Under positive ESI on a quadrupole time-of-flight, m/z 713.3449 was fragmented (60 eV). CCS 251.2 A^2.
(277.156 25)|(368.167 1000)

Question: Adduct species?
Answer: [2M+Na]+
Question: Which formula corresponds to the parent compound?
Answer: C15H22F3N5O
